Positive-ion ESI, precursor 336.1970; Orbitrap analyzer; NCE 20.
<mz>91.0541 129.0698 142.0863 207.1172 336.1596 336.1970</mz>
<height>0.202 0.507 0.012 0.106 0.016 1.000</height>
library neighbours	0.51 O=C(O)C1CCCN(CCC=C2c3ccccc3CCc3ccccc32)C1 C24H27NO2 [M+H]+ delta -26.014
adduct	[M+H]+
candidate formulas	C15H25N7S (+1.5 ppm), C12H26FN7OS (-1.9 ppm), C22H25NO2 (+3.6 ppm), C12H23F2N7O2 (+4.8 ppm); 13 CHNOPSFCl formulas within 5 ppm
formula	C22H25NO2
fragments	207.1172 C16H15+, 129.0698 C10H9+, 91.0541 C7H7+
rdbe	11
class	Benzene and substituted derivatives / Diphenylmethanes
smiles	O=C(O)C1CCCN(CCC=C(c2ccccc2)c2ccccc2)C1
